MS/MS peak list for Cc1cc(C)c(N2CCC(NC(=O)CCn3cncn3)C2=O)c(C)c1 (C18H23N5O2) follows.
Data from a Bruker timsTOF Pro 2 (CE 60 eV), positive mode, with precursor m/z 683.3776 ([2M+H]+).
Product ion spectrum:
High: 124.0514 202.1231 219.1510 231.1493 255.1487 273.1608 | Mid: 125.0481 148.1122 201.1150 231.1631 342.1915
CCS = 242.9
